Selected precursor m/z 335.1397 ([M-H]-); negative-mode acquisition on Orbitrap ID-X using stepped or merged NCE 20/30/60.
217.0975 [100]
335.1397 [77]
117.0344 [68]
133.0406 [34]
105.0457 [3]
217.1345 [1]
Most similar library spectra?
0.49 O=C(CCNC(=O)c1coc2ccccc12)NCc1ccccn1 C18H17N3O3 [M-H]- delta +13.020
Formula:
C20H20N2O3
What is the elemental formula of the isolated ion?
C20H19N2O3-
Fragmentation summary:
217.0975 C12H13N2O2-; 133.0406 C7H5N2O-; 117.0344 C8H5O-
Resolved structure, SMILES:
c12ccccc1oc(C(=O)Nc1ccc(NC(=O)CC(C)C)cc1)c2
Proposed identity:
N-{4-[(3-methylbutanoyl)amino]phenyl}-1-benzofuran-2-carboxamide
